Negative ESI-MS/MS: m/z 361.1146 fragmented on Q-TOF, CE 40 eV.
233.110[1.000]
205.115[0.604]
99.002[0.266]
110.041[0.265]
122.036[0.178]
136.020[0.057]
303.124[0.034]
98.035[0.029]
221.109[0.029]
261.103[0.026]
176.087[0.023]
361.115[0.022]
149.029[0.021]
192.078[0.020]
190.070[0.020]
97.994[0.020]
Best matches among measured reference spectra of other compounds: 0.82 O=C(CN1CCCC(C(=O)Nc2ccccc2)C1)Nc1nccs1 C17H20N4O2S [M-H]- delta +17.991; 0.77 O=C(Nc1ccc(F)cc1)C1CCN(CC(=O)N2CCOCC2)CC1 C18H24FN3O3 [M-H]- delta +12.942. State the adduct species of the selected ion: [M-H]-. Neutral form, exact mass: 362.1213. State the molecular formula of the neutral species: C17H19FN4O2S. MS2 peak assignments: 233.110 C13H14FN2O-; 205.115 C12H14FN2-; 136.020 C7H3FNO-; 110.041 C6H5FN-; 99.002 C3H3N2S-. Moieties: amide, tertiary amine, benzene ring, piperidine, thiazole, aryl fluoride. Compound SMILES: O=C(CN1CCC(C(=O)Nc2ccc(F)cc2)CC1)Nc1nccs1. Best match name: N-(4-fluorophenyl)-1-{[(1,3-thiazol-2-yl)carbamoyl]methyl}piperidine-4-carboxamide.
